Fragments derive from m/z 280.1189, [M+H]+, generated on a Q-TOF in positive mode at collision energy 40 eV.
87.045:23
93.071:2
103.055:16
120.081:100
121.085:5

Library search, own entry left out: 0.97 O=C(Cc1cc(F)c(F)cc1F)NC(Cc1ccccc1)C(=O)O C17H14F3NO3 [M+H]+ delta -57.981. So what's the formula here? C14H17NO5. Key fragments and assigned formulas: 120.081 C8H10N+; 103.055 C8H7+; 87.045 C4H7O2+. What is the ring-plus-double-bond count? 7. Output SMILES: O=C(O)C(Cc1ccccc1)NC(=O)C1COCCO1.
